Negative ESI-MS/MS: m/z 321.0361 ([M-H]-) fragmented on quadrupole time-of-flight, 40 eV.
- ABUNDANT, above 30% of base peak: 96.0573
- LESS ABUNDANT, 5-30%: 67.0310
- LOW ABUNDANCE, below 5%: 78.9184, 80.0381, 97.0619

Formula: C13H15BrN4O
Smiles: Cc1cccc(CNC(=O)NCc2cc[nH]n2)c1Br
